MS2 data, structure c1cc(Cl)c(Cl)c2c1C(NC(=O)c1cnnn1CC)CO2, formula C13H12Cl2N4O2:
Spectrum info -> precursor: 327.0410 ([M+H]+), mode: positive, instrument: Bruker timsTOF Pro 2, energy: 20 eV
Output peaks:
+++ [>30%]: [141.0778 [C5H9N4O+] 327.0416 [C13H13Cl2N4O2+]]
++ [5-30%]: [113.0463 [C3H5N4O+] 85.0401]
